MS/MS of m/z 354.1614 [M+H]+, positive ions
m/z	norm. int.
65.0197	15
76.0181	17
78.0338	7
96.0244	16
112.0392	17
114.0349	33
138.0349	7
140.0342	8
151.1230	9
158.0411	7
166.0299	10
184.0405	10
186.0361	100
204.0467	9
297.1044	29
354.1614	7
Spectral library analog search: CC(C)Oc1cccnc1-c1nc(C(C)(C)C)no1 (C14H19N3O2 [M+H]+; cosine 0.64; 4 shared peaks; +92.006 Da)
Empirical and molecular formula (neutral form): C17H21F2N3O3
Output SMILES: c1(C(=O)N2CCCC(C(=O)NC3CC3)C2)cccnc1OCC(F)F
Which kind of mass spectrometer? Orbitrap ID-X, MSn scans merged into one pseudo-MS2
Which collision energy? stepped or merged NCE 20/30/40/60
